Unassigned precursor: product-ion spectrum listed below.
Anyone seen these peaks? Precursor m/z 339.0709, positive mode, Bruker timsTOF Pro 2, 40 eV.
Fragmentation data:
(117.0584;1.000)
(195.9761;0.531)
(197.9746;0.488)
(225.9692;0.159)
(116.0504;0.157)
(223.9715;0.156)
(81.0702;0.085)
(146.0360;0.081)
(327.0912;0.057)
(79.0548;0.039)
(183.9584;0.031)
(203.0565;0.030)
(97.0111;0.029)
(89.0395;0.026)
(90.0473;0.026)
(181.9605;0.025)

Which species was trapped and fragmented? [M+H]+
Major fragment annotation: 223.9715 C9H7BrNO+; 195.9761 C8H7BrN+; 117.0584 C8H7N+; 116.0504 C8H6N+; 81.0702 C6H9+
Predicted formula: C15H19BrN2O2
Functional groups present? amide; alcohol; pyridine; aryl bromide
Structure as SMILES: CC(O)(CNC(=O)C1(c2cncc(Br)c2)CC1)C1CC1
